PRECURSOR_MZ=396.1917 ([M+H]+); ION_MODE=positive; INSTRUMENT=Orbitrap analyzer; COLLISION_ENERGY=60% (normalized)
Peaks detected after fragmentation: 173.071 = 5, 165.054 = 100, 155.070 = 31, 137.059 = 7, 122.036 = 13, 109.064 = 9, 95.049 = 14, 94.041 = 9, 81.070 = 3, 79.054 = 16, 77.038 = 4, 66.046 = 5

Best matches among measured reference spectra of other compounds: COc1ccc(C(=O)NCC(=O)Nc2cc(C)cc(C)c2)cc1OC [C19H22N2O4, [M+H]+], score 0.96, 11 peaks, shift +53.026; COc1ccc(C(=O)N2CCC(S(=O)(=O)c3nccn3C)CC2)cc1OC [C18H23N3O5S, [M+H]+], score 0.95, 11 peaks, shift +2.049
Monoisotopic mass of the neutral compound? 395.1845
Possible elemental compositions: C22H25N3O4 (-0.2 ppm), C18H29F3NO3P (+1.8 ppm), C16H34N3O2PS2 (+3.6 ppm), C11H28ClF2N7O4 (-3.8 ppm), C21H28F2NO2P (+4.7 ppm); 44 CHNOPSFCl formulas within 5 ppm
Formula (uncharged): C22H25N3O4
Key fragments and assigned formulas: 173.071 C10H9N2O+; 165.054 C9H9O3+; 137.059 C8H9O2+; 109.064 C7H9O+; 95.049 C6H7O+; 79.054 C6H7+; 77.038 C6H5+
Do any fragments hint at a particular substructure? 77.038 = phenyl
What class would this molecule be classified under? Diazinanes / Piperazines
What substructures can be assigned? amide, lactam, methoxy, aniline nitrogen, benzene ring, piperazine
Molecule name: vesnarinone
Connectivity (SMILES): COc1ccc(C(=O)N2CCN(c3ccc4c(c3)CCC(=O)N4)CC2)cc1OC
